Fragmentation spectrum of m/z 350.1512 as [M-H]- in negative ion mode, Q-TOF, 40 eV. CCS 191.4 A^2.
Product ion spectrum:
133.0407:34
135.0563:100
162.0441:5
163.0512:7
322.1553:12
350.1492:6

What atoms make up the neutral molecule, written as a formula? C20H21N3O3. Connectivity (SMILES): CC(C(=O)Nc1cccc2c1OCC(=O)N2)N1CCc2ccccc2C1.
